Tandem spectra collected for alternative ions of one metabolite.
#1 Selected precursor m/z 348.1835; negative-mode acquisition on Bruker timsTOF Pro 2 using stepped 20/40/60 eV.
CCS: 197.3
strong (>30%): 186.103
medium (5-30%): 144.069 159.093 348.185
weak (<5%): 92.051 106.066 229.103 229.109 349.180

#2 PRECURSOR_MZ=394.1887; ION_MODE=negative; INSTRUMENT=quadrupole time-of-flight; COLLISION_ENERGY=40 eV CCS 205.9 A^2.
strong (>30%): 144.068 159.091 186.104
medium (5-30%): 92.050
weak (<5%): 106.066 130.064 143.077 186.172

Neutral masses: 349.1908 from 348.1835 as [M-H]-, 349.1905 from 394.1887 as [M+HCOO]-.
1. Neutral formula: C20H23N5O
2. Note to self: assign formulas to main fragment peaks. from the [M+HCOO]- precursor, 186.104 C11H12N3-, 159.091 C10H11N2-, 106.066 C7H8N-, 92.050 C6H6N-
3. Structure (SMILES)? Cc1cccc(-n2ncc(NC(=O)NC(C)Cc3cccnc3)c2C)c1
4. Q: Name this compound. 3-[5-methyl-1-(3-methylphenyl)-1H-pyrazol-4-yl]-1-[1-(pyridin-3-yl)propan-2-yl]urea
